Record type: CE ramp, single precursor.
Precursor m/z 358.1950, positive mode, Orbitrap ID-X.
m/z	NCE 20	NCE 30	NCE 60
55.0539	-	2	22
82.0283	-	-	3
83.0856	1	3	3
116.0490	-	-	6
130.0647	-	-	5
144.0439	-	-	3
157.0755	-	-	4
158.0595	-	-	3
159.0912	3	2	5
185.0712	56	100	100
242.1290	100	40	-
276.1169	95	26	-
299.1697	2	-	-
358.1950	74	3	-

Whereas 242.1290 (C14H16N3O+) is the most intense fragment under gentle conditions, 185.0712 (C11H9N2O+) prevails under harsh ones.
{"adduct": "[M+H]+", "formula": "C20H27N3OS", "smiles": "Cc1cc(C(=O)NCCCSC2CCCCC2)n(-c2ccccc2)n1", "name": "N-[3-(CYCLOHEXYLSULFANYL)PROPYL]-3-METHYL-1-PHENYL-1H-PYRAZOLE-5-CARBOXAMIDE"}
